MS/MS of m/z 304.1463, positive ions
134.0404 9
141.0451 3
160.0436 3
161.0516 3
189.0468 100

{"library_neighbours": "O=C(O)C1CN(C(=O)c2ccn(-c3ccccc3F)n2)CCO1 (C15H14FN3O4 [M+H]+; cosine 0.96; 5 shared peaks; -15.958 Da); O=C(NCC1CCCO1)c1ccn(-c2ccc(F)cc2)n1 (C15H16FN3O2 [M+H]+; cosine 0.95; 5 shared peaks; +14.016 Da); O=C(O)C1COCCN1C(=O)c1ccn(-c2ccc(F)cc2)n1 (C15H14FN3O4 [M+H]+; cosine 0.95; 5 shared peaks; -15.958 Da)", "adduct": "[M+H]+", "formula": "C16H18FN3O2", "precursor_ion": "C16H19FN3O2+", "smiles": "CCC1CN(C(=O)c2ccn(-c3ccc(F)cc3)n2)CCO1", "name": "2-ethyl-4-[1-(4-fluorophenyl)-1H-pyrazole-3-carbonyl]morpholine", "instrument": "Bruker timsTOF Pro 2", "collision_energy": "40 eV", "ccs": "171.9"}
